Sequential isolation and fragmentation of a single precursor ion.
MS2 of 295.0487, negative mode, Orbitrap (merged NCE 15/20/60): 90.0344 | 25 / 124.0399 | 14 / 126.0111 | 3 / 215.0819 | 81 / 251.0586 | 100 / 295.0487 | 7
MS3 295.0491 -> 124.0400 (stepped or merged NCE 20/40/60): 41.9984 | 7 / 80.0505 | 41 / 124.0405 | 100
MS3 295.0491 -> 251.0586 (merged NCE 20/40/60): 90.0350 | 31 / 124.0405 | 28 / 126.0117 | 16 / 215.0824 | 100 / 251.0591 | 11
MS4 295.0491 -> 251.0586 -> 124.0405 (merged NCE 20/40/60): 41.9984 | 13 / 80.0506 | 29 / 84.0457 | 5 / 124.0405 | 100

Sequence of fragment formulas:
C13H12ClN2O4- -(C7H6ClNO2)-> C6H6NO2-
C13H12ClN2O4- -(CO2)-> C12H12ClN2O2- -(C6H6ClN)-> C6H6NO2-
{"adduct": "[M-H]-", "formula": "C13H13ClN2O4", "smiles": "O=C(CNC(=O)C1CC1)Nc1ccc(Cl)c(C(=O)O)c1"}
